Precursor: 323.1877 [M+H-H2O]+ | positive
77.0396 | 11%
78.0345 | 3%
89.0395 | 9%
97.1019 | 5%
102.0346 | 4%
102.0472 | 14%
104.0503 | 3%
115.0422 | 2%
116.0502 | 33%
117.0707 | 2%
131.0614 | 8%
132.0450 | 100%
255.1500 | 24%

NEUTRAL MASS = 340.1899
FORMULA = C19H24N4O2
FRAGMENTS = 132.0450 C8H6NO+, 116.0502 C8H6N+, 77.0396 C6H5+
SMILES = n1(CC)nc(C(=O)N2CCC(Oc3ccc(C)cn3)C2)cc1C1CC1
NAME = 2-{[1-(5-cyclopropyl-1-ethyl-1H-pyrazole-3-carbonyl)pyrrolidin-3-yl]oxy}-5-methylpyridine
INSTRUMENT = Bruker timsTOF Pro 2
COLLISION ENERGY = 60 eV
CCS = 194.1
